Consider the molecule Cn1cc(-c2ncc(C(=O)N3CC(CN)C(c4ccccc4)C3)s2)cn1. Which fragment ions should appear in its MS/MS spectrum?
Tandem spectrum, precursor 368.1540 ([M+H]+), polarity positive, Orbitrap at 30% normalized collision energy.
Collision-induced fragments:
s, over 30%: 192.0225
m, 5 to 30%: 164.0276 166.0434 203.1178 205.0535
w, up to 5%: 143.0853 368.1508
